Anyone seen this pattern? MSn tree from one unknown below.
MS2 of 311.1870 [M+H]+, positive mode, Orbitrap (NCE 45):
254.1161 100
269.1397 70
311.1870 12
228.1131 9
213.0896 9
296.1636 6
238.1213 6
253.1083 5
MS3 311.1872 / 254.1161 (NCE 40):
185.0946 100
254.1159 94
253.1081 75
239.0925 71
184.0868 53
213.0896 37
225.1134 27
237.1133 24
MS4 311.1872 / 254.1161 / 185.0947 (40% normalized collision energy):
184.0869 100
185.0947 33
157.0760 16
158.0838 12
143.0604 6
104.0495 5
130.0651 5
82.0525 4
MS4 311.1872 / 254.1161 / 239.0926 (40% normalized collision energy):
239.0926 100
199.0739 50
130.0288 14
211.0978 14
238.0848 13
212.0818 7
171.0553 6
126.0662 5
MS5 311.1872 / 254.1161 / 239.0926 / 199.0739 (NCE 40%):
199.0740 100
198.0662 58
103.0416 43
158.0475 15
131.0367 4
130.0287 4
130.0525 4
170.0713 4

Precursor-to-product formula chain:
C18H23N4O+, minus C4H9 gives C14H14N4O+, minus C3H3NO gives C11H11N3+
C18H23N4O+, minus C4H9 gives C14H14N4O+, minus CH3 gives C13H11N4O+, minus C2H2N gives C11H9N3O+
formula	C18H22N4O
smiles	COc1ccccc1-c1c(C)nn2c(NC(C)C)cc(C)nc12
